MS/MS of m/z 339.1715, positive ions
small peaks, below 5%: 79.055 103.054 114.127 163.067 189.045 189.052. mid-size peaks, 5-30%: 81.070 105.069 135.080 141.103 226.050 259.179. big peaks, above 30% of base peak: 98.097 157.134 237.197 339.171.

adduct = [M+Na]+
neutral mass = 316.1821
candidate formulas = C15H28N2O3S (+0.7 ppm), C15H26ClFN4 (-2.3 ppm), C12H27ClF2N4O (-5.9 ppm), C16H29O4P (+6.1 ppm), C13H25FN6S (-7.2 ppm); 21 CHNOPSFCl formulas within 10 ppm
formula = C15H28N2O3S
smiles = CS(=O)(=O)C1CCCCC1NC(=O)NC1CCC(C)CC1
name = 1-[(1RS,2RS)-2-methanesulfonylcyclohexyl]-3-[(1r,4r)-4-methylcyclohexyl]urea
instrument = Bruker timsTOF Pro 2
collision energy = 40 eV
ccs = 185.6
